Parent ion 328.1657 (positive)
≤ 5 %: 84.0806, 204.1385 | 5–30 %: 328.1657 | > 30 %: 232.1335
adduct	[M+H]+
neutral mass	327.1583
candidate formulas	C18H21N3O3 (+0.4 ppm), C11H27ClN5O2P (-2.0 ppm), C13H24F3N3OS (-2.4 ppm), C13H22ClN7O (+3.0 ppm), C15H22FN3O4 (-3.1 ppm); 18 CHNOPSFCl formulas within 5 ppm
formula	C18H21N3O3
groups	amide; benzene ring; piperidine; pyrimidine
smiles	c1(OC2CCCN(C(=O)COc3ccccc3C)C2)ccncn1
instrument	Orbitrap ID-X
collision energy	15% (normalized)
